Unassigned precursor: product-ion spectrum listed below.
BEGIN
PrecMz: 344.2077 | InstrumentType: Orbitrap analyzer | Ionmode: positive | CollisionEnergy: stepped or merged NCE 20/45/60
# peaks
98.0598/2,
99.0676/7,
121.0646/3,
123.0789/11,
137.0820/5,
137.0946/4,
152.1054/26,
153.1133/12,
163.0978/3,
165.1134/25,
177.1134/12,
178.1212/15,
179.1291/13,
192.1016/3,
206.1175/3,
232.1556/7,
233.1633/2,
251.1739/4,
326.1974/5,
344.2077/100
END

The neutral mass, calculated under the [M+H]+ assumption, is 344.2077 - 1.0073 = 343.2004 Da.
Tolerance 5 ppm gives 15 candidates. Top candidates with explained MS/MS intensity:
C18H25N5O2 -1.2 ppm, 100%
C13H26ClN9 +1.3 ppm, 82%
C9H27FN9O2P -1.5 ppm, 55%
C15H26FN5O3 -4.5 ppm, 93%
The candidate C18H25N5O2 wins on explained fragment intensity; error -1.2 ppm, RDBE 9.
Main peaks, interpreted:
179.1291 C9H15N4+, loss of C9H11NO2
178.1212 C9H14N4+, loss of C9H12NO2
165.1134 C8H13N4+, loss of C10H13NO2
153.1133 C7H13N4+, loss of C11H13NO2
152.1054 C7H12N4+, loss of C11H14NO2
Assigned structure Cc1nc(NCCNC(=O)C(C)Oc2ccccc2)cc(N(C)C)n1; molecular formula C18H25N5O2.
